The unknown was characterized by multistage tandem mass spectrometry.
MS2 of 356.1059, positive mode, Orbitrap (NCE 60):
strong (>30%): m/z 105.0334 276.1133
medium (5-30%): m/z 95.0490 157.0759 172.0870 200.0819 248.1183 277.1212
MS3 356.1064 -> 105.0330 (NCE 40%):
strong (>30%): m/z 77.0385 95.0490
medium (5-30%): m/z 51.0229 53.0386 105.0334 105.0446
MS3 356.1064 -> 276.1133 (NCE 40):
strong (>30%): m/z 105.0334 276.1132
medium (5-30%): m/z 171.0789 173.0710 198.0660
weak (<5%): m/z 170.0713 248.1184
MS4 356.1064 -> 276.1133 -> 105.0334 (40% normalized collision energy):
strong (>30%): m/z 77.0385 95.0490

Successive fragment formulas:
C18H18N3O3S+ -(C11H13N3O2S)-> C7H5O+
C18H18N3O3S+ -(CH4O2S)-> C17H14N3O+ -(C10H9N3)-> C7H5O+
Adduct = [M+H]+
Formula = C18H17N3O3S
Smiles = Cn1ccnc1-c1cccc(NC(=O)c2ccc(S(C)(=O)=O)cc2)c1
